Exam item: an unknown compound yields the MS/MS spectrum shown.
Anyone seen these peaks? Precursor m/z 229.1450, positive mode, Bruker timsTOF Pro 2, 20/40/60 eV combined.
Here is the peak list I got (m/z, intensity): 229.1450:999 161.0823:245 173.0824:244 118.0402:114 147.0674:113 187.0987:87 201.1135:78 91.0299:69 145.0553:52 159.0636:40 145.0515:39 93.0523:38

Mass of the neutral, [M+H-CH3OH]+ basis: 229.1450 + 31.0189 = 260.1639 Da
Candidate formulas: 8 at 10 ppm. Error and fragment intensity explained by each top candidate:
C14H20N4O +0.9 ppm, 88%
C12H25N2O2P -5.5 ppm, 72%
C13H24O5 +6.0 ppm, 62%
C13H25ClN2O -6.2 ppm, 72%
Final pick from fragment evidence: C14H20N4O, at +0.9 ppm, RDBE 7.
Which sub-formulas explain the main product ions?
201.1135 C11H13N4+, loss of ethylene (C2H4)
187.0987 C10H11N4+, loss of C3H6
173.0824 C9H9N4+, loss of C4H8
161.0823 C8H9N4+, loss of C5H8
147.0674 C7H7N4+, loss of C6H10
145.0515 C7H5N4+, loss of C6H12
118.0402 C6H4N3+, loss of C7H13N
91.0299 C5H3N2+, loss of C8H14N2
Rough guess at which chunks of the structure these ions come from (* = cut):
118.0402 *c1nc(C)cc(C#N)n1
91.0299 *c1cc(C)nc(*)n1
We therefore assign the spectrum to COCC1CCCN(c2nc(C)cc(C#N)n2)CC1, a compound of formula C14H20N4O.
WARNING: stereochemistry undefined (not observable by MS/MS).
